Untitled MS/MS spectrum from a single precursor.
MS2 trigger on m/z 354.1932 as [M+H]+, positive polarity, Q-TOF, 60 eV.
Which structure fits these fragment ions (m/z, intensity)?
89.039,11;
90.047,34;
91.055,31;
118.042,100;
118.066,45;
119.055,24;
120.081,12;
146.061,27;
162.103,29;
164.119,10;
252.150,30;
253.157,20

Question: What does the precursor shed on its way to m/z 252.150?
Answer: C3H6N2O2
Question: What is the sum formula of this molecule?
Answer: C19H23N5O2
Question: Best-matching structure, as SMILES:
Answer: Cc1nc2c(c(NCc3ccc(C(=O)NCC(N)=O)cc3)n1)CCCC2
